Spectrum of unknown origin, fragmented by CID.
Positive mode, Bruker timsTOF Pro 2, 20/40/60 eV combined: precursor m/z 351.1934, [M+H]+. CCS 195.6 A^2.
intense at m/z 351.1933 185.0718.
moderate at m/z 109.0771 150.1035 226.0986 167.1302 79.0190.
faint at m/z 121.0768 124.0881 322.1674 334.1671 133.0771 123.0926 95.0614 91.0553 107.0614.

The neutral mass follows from [M+H]+ as 351.1934 - 1.0073 = 350.1861 Da.
Candidates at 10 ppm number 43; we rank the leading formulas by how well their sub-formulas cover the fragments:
C19H22N6O +1.8 ppm, 100%
C11H24ClFN10 +0.9 ppm, 98%
C11H26N8O3S +3.6 ppm, 98%
C14H22F4N6 +5.5 ppm, 95%
Coverage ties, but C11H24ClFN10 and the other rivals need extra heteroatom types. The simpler C19H22N6O is right (+1.8 ppm; RDBE 12).
So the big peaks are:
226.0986 C13H12N3O+, loss of C6H11N3
185.0718 C11H9N2O+, loss of C8H14N4
167.1302 C8H15N4+, loss of C11H8N2O
150.1035 C8H12N3+, loss of C11H11N3O
121.0768 C7H9N2+, loss of C12H14N4O
109.0771 C6H9N2+, loss of C13H14N4O
Substructure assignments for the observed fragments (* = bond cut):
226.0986 *CN(C*)C(=O)c1cc(Cc2ccccc2)n[nH]1
185.0718 *C(=O)c1cc(Cc2ccccc2)n[nH]1
167.1302 *N1CC(N)C(c2cncn2C)C1
109.0771 *CC(*)c1cncn1C
Identified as Cn1cncc1C1CN(C(=O)c2cc(Cc3ccccc3)n[nH]2)CC1N (molecular formula C19H22N6O).
